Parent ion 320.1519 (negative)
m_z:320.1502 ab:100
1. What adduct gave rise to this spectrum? [M-H]-
2. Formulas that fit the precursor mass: C18H19N5O (+0.7 ppm), C10H23N7O3S (+2.7 ppm), C16H24N3O2P (-4.5 ppm), C17H23NO5 (+4.8 ppm); 13 CHNOPSFCl formulas within 5 ppm
3. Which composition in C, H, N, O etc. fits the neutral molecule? C18H19N5O
4. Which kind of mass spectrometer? Orbitrap ID-X
5. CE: NCE 20
